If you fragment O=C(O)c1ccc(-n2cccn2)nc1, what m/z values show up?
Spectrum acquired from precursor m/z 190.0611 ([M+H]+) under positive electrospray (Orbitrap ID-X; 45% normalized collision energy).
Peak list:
>30%: [117.0570]
5-30%: [190.0611 [C9H8N3O2+], 163.0501, 162.0661 [C8H8N3O+], 134.0598, 118.0649, 116.0492, 112.0390, 91.0539, 78.0334 [C5H4N+], 51.0227]
<5%: [161.0470, 144.0555 [C8H6N3+], 135.0550, 96.0441 [C5H6NO+], 95.0124, 93.0444, 56.0492]
